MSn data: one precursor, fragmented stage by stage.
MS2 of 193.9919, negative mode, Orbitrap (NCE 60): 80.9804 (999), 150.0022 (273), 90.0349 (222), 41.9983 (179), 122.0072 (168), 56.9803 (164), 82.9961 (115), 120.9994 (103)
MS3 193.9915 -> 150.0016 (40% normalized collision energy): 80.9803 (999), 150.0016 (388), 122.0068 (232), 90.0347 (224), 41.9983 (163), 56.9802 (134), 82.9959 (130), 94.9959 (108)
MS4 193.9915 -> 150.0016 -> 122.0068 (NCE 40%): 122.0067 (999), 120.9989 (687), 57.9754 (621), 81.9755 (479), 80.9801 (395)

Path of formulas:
C8H4NO3S- -(CO2)-> C7H4NOS- -(CO)-> C6H4NS-
{"adduct": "[M-H]-", "formula": "C8H5NO3S", "smiles": "O=C(O)c1cc2cc[nH]c(=O)c2s1"}
